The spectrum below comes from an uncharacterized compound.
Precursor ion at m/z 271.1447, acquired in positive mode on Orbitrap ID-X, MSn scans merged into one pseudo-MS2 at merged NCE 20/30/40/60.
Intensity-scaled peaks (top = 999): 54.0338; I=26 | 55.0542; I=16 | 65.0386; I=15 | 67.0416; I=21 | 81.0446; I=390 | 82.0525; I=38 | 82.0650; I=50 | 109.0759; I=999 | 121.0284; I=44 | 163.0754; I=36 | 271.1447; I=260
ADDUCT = [M+H]+
FORMULA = C16H18N2O2
SMILES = O=C(c1ccc(OCCCc2cnc[nH]2)cc1)C1CC1
NAME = ciproxifan
